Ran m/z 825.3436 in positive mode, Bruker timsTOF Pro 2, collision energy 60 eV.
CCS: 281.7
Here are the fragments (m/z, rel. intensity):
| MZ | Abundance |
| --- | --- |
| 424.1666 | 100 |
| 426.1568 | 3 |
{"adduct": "[2M+Na]+", "formula": "C21H27N3O3S"}
